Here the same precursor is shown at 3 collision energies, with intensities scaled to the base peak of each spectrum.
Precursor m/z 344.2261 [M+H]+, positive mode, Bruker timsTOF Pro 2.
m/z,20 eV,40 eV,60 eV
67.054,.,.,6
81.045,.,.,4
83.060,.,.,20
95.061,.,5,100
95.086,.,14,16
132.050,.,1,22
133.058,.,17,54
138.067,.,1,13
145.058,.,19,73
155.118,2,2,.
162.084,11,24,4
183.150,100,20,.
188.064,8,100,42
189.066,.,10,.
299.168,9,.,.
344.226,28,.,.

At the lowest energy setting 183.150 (C10H19N2O+) is the base peak; at the highest, 95.061 (C5H7N2+) is.
FRAGMENTS	188.064 C7H8F2N3O+, 183.150 C10H19N2O+, 162.084 C6H10F2N3+, 145.058 C6H7F2N2+, 138.067 C6H8N3O+, 133.058 C5H7F2N2+, 132.050 C5H6F2N2+, 95.086 C7H11+
FORMULA	C16H27F2N5O
SMILES	CN(C)C1(CNC(=O)NCCc2nccn2C(F)F)CCCCC1
